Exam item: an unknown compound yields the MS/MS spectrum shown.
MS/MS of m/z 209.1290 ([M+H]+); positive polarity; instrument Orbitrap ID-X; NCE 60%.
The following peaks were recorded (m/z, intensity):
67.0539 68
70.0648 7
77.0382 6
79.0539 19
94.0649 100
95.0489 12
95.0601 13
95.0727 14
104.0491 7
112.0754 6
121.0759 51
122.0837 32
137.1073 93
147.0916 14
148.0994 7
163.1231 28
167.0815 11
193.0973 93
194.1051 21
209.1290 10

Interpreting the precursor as [M+H]+ gives M = 209.1290 - 1.0073, i.e. 208.1217 Da.
Considering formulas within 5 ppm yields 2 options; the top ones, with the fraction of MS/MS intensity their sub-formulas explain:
C11H16N2O2 +2.6 ppm, 100%
C8H17FN2O3 -2.9 ppm, 1%
Fragment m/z 163.1231 (C10H15N2+) is derivable from C11H16N2O2 only; C8H17FN2O3 lacks the atoms for it.
Top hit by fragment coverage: C11H16N2O2 [+2.6 ppm, RDBE 5]
Annotated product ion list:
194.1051 C10H14N2O2+, loss of a methyl radical (CH3)
193.0973 C10H13N2O2+, loss of CH4
163.1231 C10H15N2+, loss of formic acid (or H2O + CO) (CH2O2)
147.0916 C9H11N2+, loss of C2H6O2
137.1073 C8H13N2+, loss of C3H4O2
122.0837 C7H10N2+, loss of C4H7O2
121.0759 C7H9N2+, loss of C4H8O2
94.0649 C6H8N+, loss of C5H9NO2
67.0539 C5H7+, loss of C6H10N2O2
Fragment-to-structure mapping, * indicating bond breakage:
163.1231 *C1CCc2nc(C(C)C)[nH]c2C1
Taken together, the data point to CC(C)c1nc2c([nH]1)CC(C(=O)O)CC2 (C11H16N2O2).
